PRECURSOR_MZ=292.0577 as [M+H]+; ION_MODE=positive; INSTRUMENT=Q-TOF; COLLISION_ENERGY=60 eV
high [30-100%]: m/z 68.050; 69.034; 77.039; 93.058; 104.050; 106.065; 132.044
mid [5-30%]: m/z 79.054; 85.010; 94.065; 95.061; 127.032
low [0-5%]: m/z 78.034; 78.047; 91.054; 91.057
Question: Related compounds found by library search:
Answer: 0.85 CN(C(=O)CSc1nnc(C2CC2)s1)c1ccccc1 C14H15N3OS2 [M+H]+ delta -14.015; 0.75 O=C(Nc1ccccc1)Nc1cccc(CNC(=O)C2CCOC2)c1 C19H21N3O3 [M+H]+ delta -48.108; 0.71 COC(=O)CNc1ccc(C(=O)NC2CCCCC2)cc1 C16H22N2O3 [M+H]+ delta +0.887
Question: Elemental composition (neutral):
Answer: C13H13N3OS2
Question: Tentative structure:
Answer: O=C(CSc1nnc(C2CC2)s1)Nc1ccccc1
Question: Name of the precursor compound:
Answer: 2-[(5-cyclopropyl-1,3,4-thiadiazol-2-yl)sulfanyl]-N-phenylacetamide
